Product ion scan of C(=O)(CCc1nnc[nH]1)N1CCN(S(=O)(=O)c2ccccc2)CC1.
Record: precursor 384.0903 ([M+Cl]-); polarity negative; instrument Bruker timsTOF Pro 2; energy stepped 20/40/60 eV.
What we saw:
- Moderate (5–30 %): 94.0410 [C4H4N3-] / 122.0360 [C5H4N3O-] / 141.0015 [C6H5O2S-] / 156.0126 [C6H6NO2S-] / 165.0779 [C7H9N4O-]
- Intense (> 30 %): 225.0701 [C10H13N2O2S-] / 348.1131 [C15H18N5O3S-]
Ion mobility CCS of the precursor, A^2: 252.7
